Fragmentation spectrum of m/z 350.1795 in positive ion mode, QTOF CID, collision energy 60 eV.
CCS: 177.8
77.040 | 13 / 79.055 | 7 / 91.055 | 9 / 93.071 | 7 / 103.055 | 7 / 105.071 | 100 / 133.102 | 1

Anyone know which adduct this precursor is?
[M+H]+
Molecular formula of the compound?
C19H27NO3S
DBE:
7
Canonical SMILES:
C(c1ccc(C)cc1)C(C)N(C)C(=O)C1CC12CCS(=O)(=O)CC2
